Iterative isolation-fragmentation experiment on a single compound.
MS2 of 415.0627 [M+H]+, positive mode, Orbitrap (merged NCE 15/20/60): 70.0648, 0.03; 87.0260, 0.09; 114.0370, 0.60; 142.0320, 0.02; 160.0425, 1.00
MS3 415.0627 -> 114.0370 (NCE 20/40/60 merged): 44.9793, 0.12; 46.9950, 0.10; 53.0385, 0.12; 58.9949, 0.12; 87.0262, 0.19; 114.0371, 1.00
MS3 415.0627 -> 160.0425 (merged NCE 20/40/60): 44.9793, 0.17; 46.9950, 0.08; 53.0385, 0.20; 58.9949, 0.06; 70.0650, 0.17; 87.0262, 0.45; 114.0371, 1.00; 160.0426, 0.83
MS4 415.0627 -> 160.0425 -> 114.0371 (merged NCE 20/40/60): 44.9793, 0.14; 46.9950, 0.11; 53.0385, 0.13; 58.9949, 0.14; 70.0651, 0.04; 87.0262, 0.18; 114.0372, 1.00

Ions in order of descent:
C16H19N2O7S2+ -(C11H11NO7S)-> C5H8NS+
C16H19N2O7S2+ -(C10H9NO5S)-> C6H10NO2S+ -(CH2O2)-> C5H8NS+
{"formula": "C16H18N2O7S2", "class": "Carboxylic acids and derivatives / Amino acids, peptides, and analogues", "name": "Sulbenicillin", "smiles": "CC1(C)SC2C(NC(=O)C(c3ccccc3)S(=O)(=O)O)C(=O)N2C1C(=O)O"}
